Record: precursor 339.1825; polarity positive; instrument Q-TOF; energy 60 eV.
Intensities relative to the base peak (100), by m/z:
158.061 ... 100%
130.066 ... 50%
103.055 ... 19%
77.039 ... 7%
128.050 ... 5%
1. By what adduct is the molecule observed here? [M+H]+
2. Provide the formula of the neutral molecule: C19H22N4O2
3. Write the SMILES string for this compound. Cc1nc(C2(NC(=O)c3cn(C)c4ccccc34)CCCCC2)no1
